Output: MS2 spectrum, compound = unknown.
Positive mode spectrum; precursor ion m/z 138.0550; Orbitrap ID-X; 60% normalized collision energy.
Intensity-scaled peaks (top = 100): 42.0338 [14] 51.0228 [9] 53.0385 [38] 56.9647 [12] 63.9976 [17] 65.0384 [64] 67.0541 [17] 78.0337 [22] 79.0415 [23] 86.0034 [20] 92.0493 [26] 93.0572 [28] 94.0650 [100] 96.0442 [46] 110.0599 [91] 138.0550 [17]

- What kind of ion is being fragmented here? [M]+
- Which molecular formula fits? C7H8NO2+
- Class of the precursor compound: Pyridinecarboxylic acids and derivatives
- 2D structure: C[n+]1cccc(C(=O)O)c1
- Library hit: Trigonelline
